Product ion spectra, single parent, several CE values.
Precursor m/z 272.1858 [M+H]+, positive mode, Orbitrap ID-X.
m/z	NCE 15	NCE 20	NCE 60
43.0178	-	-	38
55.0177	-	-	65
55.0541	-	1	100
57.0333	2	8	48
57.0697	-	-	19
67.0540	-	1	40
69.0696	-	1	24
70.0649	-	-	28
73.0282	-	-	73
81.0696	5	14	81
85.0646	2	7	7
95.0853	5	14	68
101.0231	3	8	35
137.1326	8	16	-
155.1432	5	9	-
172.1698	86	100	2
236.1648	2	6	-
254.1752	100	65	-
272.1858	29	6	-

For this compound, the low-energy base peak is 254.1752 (C14H24NO3+) and the high-energy base peak is 55.0541 (C4H7+).
FORMULA: C14H25NO4
SMILES: CCCCCCCC(=O)C(C)NC(=O)CCC(=O)O
